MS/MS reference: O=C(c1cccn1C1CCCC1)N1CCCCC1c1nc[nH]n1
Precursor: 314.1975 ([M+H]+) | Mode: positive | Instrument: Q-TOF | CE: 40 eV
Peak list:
over 30%: 162.092; 94.029 | 5 to 30%: 179.093; 136.088 | up to 5%: 134.072
CCS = 174.1
